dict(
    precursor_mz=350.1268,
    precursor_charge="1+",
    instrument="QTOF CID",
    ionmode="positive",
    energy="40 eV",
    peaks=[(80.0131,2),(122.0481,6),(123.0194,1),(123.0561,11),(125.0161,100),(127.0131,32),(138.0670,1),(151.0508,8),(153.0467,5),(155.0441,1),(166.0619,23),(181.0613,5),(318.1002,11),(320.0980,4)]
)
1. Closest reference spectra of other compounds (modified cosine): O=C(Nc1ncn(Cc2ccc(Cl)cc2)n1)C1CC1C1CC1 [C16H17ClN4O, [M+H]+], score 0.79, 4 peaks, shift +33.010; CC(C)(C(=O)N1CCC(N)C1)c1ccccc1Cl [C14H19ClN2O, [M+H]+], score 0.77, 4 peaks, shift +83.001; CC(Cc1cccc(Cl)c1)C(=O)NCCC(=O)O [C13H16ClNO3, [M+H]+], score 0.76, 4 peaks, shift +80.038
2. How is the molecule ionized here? [M+H]+
3. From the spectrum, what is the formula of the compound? C17H20ClN3O3
4. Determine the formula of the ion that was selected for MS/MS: C17H21ClN3O3+
5. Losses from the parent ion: CH4O (methanol) to 318.1002
6. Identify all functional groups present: amide, methoxy, benzene ring, aryl chloride
7. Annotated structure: COCCn1nc(C(=O)NC(C)Cc2cccc(Cl)c2)ccc1=O
8. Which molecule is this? N-[1-(3-chlorophenyl)propan-2-yl]-1-(2-methoxyethyl)-6-oxo-1,6-dihydropyridazine-3-carboxamide
